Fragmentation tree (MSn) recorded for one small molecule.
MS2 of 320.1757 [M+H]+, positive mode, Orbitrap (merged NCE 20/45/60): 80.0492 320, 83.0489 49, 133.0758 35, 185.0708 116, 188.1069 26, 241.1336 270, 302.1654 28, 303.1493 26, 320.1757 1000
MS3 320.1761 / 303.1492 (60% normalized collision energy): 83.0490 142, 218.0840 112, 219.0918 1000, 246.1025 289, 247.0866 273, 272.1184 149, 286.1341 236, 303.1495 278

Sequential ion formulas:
C20H22N3O+, minus H3N gives C20H19N2O+
Formula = C20H21N3O
Smiles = CC1(C)CC(=O)C2=C(C1)Nc1ccccc1NC2c1ccccn1
